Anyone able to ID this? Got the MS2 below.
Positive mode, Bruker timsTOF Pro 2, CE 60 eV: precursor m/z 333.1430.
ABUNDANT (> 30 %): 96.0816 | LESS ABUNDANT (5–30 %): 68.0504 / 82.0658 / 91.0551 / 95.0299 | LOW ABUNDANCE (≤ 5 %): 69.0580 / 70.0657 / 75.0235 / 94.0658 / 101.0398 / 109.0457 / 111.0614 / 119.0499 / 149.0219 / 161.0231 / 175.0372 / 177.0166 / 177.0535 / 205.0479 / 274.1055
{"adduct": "[M+H]+", "formula": "C15H19F3N2O3", "name": "N-methyl-1-{2-[4-(trifluoromethoxy)phenoxy]ethyl}pyrrolidine-2-carboxamide", "smiles": "CNC(=O)C1CCCN1CCOc1ccc(OC(F)(F)F)cc1"}
